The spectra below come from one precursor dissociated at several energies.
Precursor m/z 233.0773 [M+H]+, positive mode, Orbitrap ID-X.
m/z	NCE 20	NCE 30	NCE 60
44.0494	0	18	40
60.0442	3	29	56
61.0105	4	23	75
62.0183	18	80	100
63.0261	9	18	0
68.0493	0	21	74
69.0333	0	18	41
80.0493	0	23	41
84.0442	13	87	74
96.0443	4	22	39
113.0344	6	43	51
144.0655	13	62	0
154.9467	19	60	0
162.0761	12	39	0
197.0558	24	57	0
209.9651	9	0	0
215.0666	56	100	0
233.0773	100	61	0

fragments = 215.0666 C8H11N2O5+; 197.0558 C8H9N2O4+; 162.0761 C6H12NO4+; 144.0655 C6H10NO3+; 113.0344 C4H5N2O2+; 96.0443 C5H6NO+; 84.0442 C4H6NO+; 69.0333 C4H5O+
formula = C8H12N2O6
class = Carboxylic acids and derivatives / Amino acids, peptides, and analogues
name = kifunensine
smiles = O=C1NC2C(O)C(O)C(O)C(CO)N2C1=O
reported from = Kitasatospora kifunensis
